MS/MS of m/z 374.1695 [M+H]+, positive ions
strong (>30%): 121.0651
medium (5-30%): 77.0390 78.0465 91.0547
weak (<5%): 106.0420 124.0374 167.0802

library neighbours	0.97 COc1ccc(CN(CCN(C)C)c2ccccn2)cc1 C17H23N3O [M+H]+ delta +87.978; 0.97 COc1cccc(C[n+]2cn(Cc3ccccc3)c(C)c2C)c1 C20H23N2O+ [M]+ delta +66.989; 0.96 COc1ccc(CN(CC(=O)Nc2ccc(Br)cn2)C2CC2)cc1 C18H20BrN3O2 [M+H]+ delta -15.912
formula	C17H22F3N3O3
fragments	167.0802 C6H10F3N2+, 121.0651 C8H9O+, 91.0547 C7H7+, 77.0390 C6H5+
groups	amide, lactam, methoxy, tertiary amine, benzene ring, piperazine, trifluoromethyl
smiles	C(F)(F)(F)CN1CCN(CC(=O)N(C)Cc2ccc(OC)cc2)CC1=O
name	N-[(4-methoxyphenyl)methyl]-N-methyl-2-[3-oxo-4-(2,2,2-trifluoroethyl)piperazin-1-yl]acetamide
instrument	Bruker timsTOF Pro 2
collision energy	60 eV
ccs	184.2
